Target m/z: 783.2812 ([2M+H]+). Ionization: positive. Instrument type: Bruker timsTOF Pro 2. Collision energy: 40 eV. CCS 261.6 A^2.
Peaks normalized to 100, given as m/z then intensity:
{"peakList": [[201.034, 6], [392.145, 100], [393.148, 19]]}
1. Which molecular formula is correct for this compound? C19H22FN3O3S
2. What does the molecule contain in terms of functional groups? amide; sulfonamide; benzene ring; aryl fluoride
3. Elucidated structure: Cc1[nH]c(C(=O)N2CC3(CCCC3)c3cccc(F)c32)c(C)c1S(N)(=O)=O
